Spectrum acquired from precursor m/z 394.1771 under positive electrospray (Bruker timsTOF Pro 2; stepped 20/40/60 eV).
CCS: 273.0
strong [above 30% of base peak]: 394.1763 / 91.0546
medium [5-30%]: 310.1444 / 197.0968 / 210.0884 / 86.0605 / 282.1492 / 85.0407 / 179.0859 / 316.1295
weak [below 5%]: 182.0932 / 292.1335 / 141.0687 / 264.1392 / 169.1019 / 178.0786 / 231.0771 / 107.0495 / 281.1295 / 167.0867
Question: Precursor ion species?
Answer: [M+H]+
Question: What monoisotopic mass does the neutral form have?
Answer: 393.1689
Question: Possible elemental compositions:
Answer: C10H26F2N7O5P (-0.7 ppm), C22H23N3O4 (+2.5 ppm), C20H28FN3S2 (-2.7 ppm), C13H29ClFN3O7 (+5.1 ppm), C19H33ClFNS2 (-7.3 ppm); 97 CHNOPSFCl formulas within 10 ppm
Question: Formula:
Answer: C22H23N3O4
Question: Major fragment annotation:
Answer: 310.1444 C19H20NO3+, 210.0884 C9H12N3O3+, 197.0968 C14H13O+, 91.0546 C7H7+, 86.0605 C4H8NO+
Question: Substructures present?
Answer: amide; alcohol; benzene ring; pyrrolidine
Question: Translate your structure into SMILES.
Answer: Cc1nnc(C2CC(O)CN2C(=O)COc2ccccc2Cc2ccccc2)o1
